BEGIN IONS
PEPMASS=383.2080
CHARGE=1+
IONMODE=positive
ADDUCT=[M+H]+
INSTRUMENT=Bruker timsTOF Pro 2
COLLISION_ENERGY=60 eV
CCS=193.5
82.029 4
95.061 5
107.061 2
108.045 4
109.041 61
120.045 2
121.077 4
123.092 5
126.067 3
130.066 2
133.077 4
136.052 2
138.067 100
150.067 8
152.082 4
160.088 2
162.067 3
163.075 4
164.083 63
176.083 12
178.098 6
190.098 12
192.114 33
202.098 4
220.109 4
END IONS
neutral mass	382.2005
formula	C21H26N4O3
fragments	192.114 C10H14N3O+; 190.098 C10H12N3O+; 178.098 C9H12N3O+; 176.083 C9H10N3O+; 164.083 C8H10N3O+; 150.067 C7H8N3O+; 138.067 C6H8N3O+; 109.041 C5H5N2O+
groups	amide; methoxy; benzene ring; piperidine; pyrimidine
smiles	COc1ccnc(N2CCC(C(=O)N3CC(C)(C)Oc4ccccc43)CC2)n1
